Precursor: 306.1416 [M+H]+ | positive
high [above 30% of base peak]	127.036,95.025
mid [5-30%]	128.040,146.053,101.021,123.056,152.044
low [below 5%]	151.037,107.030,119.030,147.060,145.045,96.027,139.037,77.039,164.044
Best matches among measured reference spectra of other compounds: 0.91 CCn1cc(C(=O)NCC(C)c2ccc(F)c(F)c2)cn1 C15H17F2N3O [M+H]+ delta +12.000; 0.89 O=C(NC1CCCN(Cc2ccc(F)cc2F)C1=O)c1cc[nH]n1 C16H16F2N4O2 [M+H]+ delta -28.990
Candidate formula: C16H17F2N3O
Annotated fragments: 152.044 C9H6F2+; 151.037 C9H5F2+; 127.036 C7H5F2+; 123.056 C6H7N2O+; 95.025 C4H3N2O+
In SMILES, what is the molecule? O=C(NC(c1cc(F)ccc1F)C1CC1)c1cnn(CC)c1
Instrument: Bruker timsTOF Pro 2
Which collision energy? 60 eV
CCS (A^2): 171.1
